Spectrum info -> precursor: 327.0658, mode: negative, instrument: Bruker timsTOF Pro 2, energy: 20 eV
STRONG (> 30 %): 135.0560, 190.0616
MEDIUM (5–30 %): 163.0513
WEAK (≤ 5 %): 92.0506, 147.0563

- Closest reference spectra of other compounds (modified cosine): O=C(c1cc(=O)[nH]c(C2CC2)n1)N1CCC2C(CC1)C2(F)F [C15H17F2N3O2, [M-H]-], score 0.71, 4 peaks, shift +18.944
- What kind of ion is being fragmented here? [M-H]-
- Possible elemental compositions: C16H13ClN4O2 (+1.1 ppm), C15H13N4O3P (+1.7 ppm), C22H10F2O (+9.5 ppm), C13H23Cl2O3P (-9.5 ppm); 95 CHNOPSFCl formulas within 10 ppm
- What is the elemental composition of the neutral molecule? C16H13ClN4O2
- Deduce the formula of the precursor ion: C16H12ClN4O2-
- Assigned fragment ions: 135.0560 C7H7N2O-; 92.0506 C6H6N-
- Precursor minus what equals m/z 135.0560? C9H5ClN2O
- Suggested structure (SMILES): Cc1ccc(C(=O)NCc2nc(-c3cccc(Cl)c3)no2)cn1
